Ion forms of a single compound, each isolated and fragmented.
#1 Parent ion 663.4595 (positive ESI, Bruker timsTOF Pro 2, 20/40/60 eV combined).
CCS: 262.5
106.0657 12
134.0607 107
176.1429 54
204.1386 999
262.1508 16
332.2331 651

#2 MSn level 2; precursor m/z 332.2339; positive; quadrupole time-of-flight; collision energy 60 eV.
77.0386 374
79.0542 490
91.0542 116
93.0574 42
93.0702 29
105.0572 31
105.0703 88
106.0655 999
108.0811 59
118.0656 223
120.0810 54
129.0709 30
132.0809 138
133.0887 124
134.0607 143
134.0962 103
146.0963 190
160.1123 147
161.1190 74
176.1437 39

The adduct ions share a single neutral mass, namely 331.2261 from 663.4595 as [2M+H]+; 331.2266 from 332.2339 as [M+H]+.
Question: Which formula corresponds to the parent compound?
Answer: C19H29N3O2
Question: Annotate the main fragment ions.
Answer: from the [2M+H]+ precursor, 332.2331 C19H30N3O2+, 204.1386 C13H18NO+, 176.1429 C12H18N+, 134.0607 C8H8NO+
Question: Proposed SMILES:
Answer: Cc1c(NC(C)C(C)C)cccc1C(=O)NC1CCC(=O)N(C)C1
